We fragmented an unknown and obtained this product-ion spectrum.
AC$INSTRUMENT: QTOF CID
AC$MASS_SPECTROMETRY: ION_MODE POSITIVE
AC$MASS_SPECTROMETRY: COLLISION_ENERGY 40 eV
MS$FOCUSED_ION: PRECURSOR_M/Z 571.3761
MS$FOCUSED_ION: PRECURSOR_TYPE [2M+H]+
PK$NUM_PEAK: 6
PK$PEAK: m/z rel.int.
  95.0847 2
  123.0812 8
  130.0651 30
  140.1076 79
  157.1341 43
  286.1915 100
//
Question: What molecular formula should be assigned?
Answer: C17H23N3O
Question: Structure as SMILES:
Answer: CC(NCC1CCC(C(N)=O)CC1)c1cccc(C#N)c1
